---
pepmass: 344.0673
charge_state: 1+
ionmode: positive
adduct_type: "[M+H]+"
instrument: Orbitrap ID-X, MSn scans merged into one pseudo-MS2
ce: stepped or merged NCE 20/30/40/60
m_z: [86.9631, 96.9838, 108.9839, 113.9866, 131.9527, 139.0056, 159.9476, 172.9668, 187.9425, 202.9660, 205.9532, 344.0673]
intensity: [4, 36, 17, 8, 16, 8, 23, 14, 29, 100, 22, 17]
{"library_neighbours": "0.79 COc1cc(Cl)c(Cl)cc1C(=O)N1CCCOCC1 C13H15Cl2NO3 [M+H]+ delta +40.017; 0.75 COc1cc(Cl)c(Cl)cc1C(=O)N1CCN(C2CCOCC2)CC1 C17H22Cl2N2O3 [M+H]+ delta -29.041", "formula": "C13H15Cl2N5O2", "fragments": "202.9660 C8H5Cl2O2+, 187.9425 C7H2Cl2O2+, 159.9476 C6H2Cl2O+, 131.9527 C5H2Cl2+, 108.9839 C6H2Cl+", "smiles": "CCCCn1nnc(NC(=O)c2cc(Cl)cc(Cl)c2OC)n1"}
